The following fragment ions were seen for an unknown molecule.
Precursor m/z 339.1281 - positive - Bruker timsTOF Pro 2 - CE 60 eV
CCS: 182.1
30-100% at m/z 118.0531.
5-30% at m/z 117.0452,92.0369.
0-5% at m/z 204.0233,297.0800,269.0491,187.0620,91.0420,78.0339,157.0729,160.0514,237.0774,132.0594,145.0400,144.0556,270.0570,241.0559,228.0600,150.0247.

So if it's [M+H]+, the molecule itself is 339.1281 - 1.0073 = 338.1208 Da.
Elemental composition C18H18N4OS (+2.0 ppm, RDBE 12), picked from 69 formulas within 10 ppm.
Interpreting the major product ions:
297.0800 C15H13N4OS+, loss of C3H6
118.0531 C7H6N2+, loss of C11H13N2OS
117.0452 C7H5N2+, loss of C11H14N2OS
Fragment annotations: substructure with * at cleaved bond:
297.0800 *N(C(=O)c1ccc2nccn2c1)c1nc2c(s1)CCCC2
118.0531 *c1ccc2nccn2c1
117.0452 *c1ccc2nccn2c1
Annotation: C=CCN(C(=O)c1ccc2nccn2c1)c1nc2c(s1)CCCC2, C18H18N4OS
A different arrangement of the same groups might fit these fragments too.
